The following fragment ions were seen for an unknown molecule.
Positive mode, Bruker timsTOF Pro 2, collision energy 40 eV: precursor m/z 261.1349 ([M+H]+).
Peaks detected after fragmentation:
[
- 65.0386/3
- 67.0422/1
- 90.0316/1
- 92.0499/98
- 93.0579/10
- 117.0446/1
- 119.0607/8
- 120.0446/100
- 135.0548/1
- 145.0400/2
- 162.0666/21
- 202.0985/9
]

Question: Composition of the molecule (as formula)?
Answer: C13H16N4O2
Question: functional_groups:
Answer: amide, pyridine
Question: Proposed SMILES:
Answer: CC(=O)NC(C)(C)c1noc(-c2ccc(C)nc2)n1
